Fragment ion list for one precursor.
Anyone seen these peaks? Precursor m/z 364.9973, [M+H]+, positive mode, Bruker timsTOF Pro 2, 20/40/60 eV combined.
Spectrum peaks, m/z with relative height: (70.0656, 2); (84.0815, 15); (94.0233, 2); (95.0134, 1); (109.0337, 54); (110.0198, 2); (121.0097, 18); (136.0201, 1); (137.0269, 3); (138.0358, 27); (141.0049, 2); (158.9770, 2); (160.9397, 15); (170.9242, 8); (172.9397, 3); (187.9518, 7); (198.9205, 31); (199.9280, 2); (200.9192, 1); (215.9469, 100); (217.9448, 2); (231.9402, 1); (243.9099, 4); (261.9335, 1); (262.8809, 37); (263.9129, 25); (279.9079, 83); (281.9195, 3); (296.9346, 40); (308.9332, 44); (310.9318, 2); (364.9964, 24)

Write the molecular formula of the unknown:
C12H14BrFN2O3S
Elucidated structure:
CCC1CC1NS(=O)(=O)c1cc(C(N)=O)c(F)cc1Br
